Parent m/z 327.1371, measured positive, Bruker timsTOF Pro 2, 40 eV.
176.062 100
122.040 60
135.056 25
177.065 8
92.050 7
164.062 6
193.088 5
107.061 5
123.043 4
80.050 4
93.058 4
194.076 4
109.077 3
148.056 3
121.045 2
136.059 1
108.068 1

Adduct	[M+H]+
Neutral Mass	326.1291
Formula	C16H15FN6O
Rdbe	12
Groups	urea; benzene ring; pyridine; aryl fluoride
Smiles	O=C(NCc1ccncc1)NCc1nc(-c2ccc(F)cc2)n[nH]1
Name	3-{[3-(4-fluorophenyl)-1H-1,2,4-triazol-5-yl]methyl}-1-[(pyridin-4-yl)methyl]urea
